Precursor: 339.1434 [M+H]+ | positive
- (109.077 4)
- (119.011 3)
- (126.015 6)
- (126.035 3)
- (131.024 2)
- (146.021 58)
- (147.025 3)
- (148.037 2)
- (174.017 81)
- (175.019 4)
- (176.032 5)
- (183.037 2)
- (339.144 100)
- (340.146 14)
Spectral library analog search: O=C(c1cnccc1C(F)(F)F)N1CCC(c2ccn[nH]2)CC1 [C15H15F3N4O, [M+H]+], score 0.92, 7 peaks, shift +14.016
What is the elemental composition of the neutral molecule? C16H17F3N4O
Translate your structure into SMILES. Cn1nccc1C1CCN(C(=O)c2cnccc2C(F)(F)F)CC1
MS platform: Bruker timsTOF Pro 2
Collision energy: stepped 20/40/60 eV
Collision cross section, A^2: 181.4
